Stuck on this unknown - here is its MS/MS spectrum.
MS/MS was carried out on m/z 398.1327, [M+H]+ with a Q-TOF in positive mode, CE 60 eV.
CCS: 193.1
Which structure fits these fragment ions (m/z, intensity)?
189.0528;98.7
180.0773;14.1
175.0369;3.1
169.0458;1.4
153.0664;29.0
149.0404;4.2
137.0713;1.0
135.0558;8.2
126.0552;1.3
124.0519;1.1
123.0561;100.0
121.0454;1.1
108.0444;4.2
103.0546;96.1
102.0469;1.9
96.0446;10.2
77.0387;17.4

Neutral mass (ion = [M+H]+): 398.1327 - 1.0073 = 397.1254 Da.
Elemental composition C18H18F3N3O4 (+1.2 ppm, RDBE 10), picked from 146 formulas within 10 ppm.
Main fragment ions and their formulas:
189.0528 C9H8F3O+, loss of C9H11N3O3
180.0773 C8H10N3O2+, loss of C10H9F3O2
175.0369 C8H6F3O+, loss of C10H13N3O3
153.0664 C7H9N2O2+, loss of C11H10F3NO2
135.0558 C7H7N2O+, loss of C11H12F3NO3
103.0546 C8H7+, loss of C10H12F3N3O4
77.0387 C6H5+, loss of C12H14F3N3O4; phenyl
Everything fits 2-{4-oxo-3H,4H,5H,7H,8H-pyrano[4,3-d]pyrimidin-3-yl}-N-{1-[4-(trifluoromethoxy)phenyl]ethyl}acetamide, C18H18F3N3O4, SMILES CC(NC(=O)Cn1cnc2c(c1=O)COCC2)c1ccc(OC(F)(F)F)cc1.
